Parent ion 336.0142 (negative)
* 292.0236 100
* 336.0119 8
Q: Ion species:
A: [M-H]-
Q: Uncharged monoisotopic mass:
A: 337.0209
Q: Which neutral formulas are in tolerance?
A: C12H16ClNO4S2 (+1.6 ppm), C13H4ClN9O (-3.7 ppm), C8H3F4N7O4 (+9.5 ppm); 104 CHNOPSFCl formulas within 10 ppm
Q: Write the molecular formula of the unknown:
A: C12H16ClNO4S2
Q: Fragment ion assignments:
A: 292.0236 C11H15ClNO2S2-
Q: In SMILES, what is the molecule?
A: O=S(=O)(c1cc(C)c(Cl)s1)N1CCC(C(=O)O)C1CC
Q: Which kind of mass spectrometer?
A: Bruker timsTOF Pro 2
Q: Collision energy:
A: 20 eV
Q: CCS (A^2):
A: 176.3
